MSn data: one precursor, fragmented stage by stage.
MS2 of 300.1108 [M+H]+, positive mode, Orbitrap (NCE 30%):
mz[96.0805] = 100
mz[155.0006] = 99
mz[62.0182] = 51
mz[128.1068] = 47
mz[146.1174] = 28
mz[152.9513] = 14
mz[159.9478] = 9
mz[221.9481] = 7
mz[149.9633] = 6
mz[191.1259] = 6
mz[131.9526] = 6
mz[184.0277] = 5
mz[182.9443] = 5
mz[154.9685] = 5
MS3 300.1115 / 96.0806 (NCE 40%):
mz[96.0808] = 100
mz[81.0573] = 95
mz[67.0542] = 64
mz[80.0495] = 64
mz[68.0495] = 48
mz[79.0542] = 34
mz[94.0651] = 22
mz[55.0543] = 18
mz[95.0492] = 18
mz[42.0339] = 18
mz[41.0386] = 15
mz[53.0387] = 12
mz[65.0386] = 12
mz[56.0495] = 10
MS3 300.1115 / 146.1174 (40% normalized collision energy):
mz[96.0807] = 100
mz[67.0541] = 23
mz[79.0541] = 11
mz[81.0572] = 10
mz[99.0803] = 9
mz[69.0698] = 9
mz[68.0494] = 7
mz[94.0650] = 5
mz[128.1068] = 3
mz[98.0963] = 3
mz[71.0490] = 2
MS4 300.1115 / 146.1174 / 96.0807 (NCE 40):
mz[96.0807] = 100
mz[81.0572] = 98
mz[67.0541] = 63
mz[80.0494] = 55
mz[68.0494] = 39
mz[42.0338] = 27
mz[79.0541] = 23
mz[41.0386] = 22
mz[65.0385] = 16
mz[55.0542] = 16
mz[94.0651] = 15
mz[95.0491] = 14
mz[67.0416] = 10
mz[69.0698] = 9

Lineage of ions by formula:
C13H19ClN3O3+, minus C7H9ClN2O3 gives C6H10N+
C13H19ClN3O3+, minus C6H3ClN2O gives C7H16NO2+, minus CH6O2 gives C6H10N+
Formula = C13H18ClN3O3
Smiles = COCC1(O)CCN(C(=O)Nc2ccc(Cl)cn2)CC1
